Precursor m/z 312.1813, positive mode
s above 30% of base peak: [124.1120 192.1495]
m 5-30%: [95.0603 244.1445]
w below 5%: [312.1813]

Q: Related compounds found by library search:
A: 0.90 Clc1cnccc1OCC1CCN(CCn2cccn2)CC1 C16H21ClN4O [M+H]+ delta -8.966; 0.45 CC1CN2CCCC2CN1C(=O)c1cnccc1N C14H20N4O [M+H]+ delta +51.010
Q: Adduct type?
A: [M+H]+
Q: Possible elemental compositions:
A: C17H21N5O (-1.9 ppm), C14H27F2NO2S (+3.1 ppm), C14H30FNOS2 (-4.1 ppm); 9 CHNOPSFCl formulas within 5 ppm
Q: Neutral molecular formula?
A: C17H21N5O
Q: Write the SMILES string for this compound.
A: N#Cc1ccnc(OCC2CCN(CCn3cccn3)CC2)c1
Q: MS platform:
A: Orbitrap ID-X
Q: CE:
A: NCE 30%
